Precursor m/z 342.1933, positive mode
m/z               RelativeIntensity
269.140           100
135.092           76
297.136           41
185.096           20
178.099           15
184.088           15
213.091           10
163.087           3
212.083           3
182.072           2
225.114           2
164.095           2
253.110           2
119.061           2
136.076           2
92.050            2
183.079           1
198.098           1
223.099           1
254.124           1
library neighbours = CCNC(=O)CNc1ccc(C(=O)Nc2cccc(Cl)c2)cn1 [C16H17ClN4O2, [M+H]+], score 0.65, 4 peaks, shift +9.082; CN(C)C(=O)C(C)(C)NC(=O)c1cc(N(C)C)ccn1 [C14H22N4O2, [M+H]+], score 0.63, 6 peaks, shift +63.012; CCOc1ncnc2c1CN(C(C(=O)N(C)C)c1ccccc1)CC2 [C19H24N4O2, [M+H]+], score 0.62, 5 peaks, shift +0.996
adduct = [M+H]+
neutral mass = 341.1852
candidate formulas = C13H26F3N5S (-0.2 ppm), C18H23N5O2 (+2.5 ppm), C14H28FNO7 (+3.1 ppm), C15H27N5O2S (-7.4 ppm), C16H33Cl2NO2 (-8.2 ppm); 32 CHNOPSFCl formulas within 10 ppm
formula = C18H23N5O2
neutral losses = C2H7N (dimethylamine or ethylamine) to 297.136
smiles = CN(C)C(C(=O)Nc1ccc(N2CCOCC2)cn1)c1cccnc1
instrument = Bruker timsTOF Pro 2
collision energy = 40 eV
ccs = 190.4
